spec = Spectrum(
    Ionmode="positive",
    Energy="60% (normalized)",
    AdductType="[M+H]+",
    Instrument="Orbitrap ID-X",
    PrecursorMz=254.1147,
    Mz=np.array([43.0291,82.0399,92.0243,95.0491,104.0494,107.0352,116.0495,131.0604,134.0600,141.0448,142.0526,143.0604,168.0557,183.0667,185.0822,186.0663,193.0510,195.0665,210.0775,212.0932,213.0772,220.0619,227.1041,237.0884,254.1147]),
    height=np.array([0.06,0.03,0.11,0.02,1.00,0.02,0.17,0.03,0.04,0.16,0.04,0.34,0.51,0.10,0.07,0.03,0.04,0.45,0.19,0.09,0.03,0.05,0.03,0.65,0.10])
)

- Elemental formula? C12H11N7
- functional_groups: benzene ring; pyrimidine
- Proposed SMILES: Nc1nc(N)c2nc(-c3ccccc3)c(N)nc2n1
- What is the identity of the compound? triamterene
